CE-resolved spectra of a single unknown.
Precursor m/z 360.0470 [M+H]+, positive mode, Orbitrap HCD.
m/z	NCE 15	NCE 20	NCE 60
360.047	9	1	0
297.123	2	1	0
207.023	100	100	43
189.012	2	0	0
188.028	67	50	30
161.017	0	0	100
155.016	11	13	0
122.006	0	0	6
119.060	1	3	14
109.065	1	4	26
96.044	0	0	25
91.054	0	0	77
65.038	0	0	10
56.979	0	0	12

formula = C16H13N3O3S2
smiles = c1(S(=O)(=O)NC(=O)c2csc(-c3ccccn3)n2)ccc(C)cc1
